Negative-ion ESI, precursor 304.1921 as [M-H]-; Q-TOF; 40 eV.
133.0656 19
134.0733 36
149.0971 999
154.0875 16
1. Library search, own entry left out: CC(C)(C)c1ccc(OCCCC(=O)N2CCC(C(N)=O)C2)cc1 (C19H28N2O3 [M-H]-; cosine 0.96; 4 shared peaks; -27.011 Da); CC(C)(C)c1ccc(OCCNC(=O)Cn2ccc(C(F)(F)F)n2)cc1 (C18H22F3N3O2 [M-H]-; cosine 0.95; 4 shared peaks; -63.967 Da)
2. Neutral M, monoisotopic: 305.1991
3. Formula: C18H27NO3
4. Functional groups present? carboxylic acid; tertiary amine; benzene ring; piperidine
5. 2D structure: Cc1cc(OCCN2CCCC(C(=O)O)C2)ccc1C(C)C
6. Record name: 1-{2-[3-methyl-4-(propan-2-yl)phenoxy]ethyl}piperidine-3-carboxylic acid
